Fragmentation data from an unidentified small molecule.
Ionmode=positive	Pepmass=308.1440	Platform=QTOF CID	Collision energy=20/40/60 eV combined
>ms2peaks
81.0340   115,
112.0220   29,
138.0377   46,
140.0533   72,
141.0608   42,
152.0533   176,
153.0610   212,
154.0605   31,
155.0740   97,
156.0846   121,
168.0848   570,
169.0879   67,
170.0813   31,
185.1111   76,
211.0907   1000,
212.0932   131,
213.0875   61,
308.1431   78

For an [M+H-H2O]+ ion, the uncharged species has mass 308.1440 + 17.0033 = 325.1473 Da.
Accurate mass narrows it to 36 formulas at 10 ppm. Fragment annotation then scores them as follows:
C12H24FN3O4S +0.4 ppm, 92%
C13H28NO4PS -1.2 ppm, 55%
C15H23N3O3S +3.9 ppm, 91%
C10H24ClN7OS +6.6 ppm, 83%
C9H24N7O2PS +7.1 ppm, 90%
Parsimony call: C15H23N3O3S (+3.9 ppm, RDBE 6) beats C12H24FN3O4S, which covers the fragments equally but needs more heteroatom kinds.
Peak-by-peak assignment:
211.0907 C10H15N2OS+, loss of C5H7NO
185.1111 C9H17N2S+, loss of C6H5NO2
81.0340 C5H5O+, loss of C10H17N3OS
Matched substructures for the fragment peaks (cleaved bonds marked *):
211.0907 *Cc1nc(C(=O)N2CC(*)C(C)C2)cs1
Compound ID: 4-{1-[2-(methoxymethyl)-1,3-thiazole-4-carbonyl]-4-methylpyrrolidin-3-yl}morpholine; molecular formula C15H23N3O3S; SMILES COCc1nc(C(=O)N2CC(C)C(N3CCOCC3)C2)cs1
